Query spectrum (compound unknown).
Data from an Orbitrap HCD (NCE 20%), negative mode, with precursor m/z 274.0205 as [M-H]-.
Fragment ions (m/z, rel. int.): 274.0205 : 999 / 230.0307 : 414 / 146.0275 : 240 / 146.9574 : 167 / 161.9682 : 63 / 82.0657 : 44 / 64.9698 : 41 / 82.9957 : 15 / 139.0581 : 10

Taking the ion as [M-H]-, the neutral mass is 274.0205 + 1.0073 = 275.0278 Da.
Tolerance 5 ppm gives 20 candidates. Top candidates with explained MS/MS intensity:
C10H13NO4S2 -3.0 ppm, 100%
C8H7F2N5O2S -3.9 ppm, 71%
C8H13ClF2NO3P -4.3 ppm, 69%
Under C10H13NO4S2, m/z 146.9574 reads as C4H3O2S2-; under C8H7F2N5O2S it has no valid formula.
Going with C10H13NO4S2 here - most fragments fit it, -3.0 ppm off, RDBE 5.
Candidate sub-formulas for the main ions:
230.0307 C9H12NO2S2-, loss of carbon dioxide (CO2)
161.9682 C4H4NO2S2-, loss of C6H8O2
146.9574 C4H3O2S2-, loss of C6H9NO2
146.0275 C5H8NO2S-, loss of C5H4O2S
82.0657 C5H8N-, loss of C5H4O4S2
Assigned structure O=C(O)C1CCN(S(=O)(=O)c2ccsc2)CC1; molecular formula C10H13NO4S2.
